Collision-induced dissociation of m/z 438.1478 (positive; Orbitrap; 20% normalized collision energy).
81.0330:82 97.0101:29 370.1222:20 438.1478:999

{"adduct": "[M+H]+", "formula": "C23H23N3O4S", "rdbe": "14", "smiles": "COc1ccc(OC)c(-c2cc(C(=O)N(Cc3ccsc3)Cc3ccco3)n(C)n2)c1"}
